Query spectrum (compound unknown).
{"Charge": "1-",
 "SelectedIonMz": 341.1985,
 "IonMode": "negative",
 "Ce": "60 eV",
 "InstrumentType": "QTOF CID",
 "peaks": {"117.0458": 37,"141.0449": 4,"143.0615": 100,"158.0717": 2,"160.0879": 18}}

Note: [M-H]- assumed; M = 341.1985 + 1.0073 = 342.2058 Da.
My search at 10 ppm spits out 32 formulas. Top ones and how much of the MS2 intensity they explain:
C19H26N4O2 +0.6 ppm, 100%
C12H26N10S -1.4 ppm, 97%
C15H22N10 +8.4 ppm, 100%
Equal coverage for C19H26N4O2 and C15H22N10 in the MS/MS; the formula we report is C19H26N4O2 (+0.6 ppm, RDBE 9).
What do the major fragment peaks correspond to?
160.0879 C9H10N3-, loss of C10H15NO2
143.0615 C9H7N2-, loss of C10H18N2O2
141.0449 C9H5N2-, loss of C10H20N2O2
117.0458 C7H5N2-, loss of C12H20N2O2
Identified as CC(NC(=O)C1COCCN1C1CCCC1)c1nc2ccccc2[nH]1 (molecular formula C19H26N4O2).
